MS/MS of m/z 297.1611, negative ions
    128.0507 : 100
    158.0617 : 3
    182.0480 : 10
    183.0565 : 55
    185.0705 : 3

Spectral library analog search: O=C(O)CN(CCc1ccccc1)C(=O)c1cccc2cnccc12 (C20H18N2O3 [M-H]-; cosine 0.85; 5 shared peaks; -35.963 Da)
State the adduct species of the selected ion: [M-H]-
Molecule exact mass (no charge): 298.1681
State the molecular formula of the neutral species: C18H22N2O2
Parent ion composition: C18H21N2O2-
What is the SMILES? O=C(NCC1(O)CCCCCC1)c1cccc2ncccc12
Name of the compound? N-[(1-hydroxycycloheptyl)methyl]quinoline-5-carboxamide
Instrument: Bruker timsTOF Pro 2
Which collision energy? 40 eV
CCS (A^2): 176.0
